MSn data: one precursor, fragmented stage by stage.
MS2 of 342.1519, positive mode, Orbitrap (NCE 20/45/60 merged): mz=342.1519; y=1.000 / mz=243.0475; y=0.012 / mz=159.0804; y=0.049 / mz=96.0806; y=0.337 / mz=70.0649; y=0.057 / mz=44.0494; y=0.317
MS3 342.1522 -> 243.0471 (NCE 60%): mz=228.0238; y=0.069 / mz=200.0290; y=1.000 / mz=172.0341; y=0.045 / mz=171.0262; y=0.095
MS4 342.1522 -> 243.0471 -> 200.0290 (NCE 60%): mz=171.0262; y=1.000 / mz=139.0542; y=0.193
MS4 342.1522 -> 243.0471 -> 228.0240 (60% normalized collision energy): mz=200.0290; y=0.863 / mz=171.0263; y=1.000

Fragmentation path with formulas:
C20H24NO2S+ -(C6H13N)-> C14H11O2S+ -(C2H3O)-> C12H8OS+
C20H24NO2S+ -(C6H13N)-> C14H11O2S+ -(CH3)-> C13H8O2S+
Which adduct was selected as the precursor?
[M+H]+
Q: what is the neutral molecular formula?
C20H23NO2S
Canonical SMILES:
COc1ccc2c(c1)C(C1CCN(C)CC1)Oc1ccccc1S2
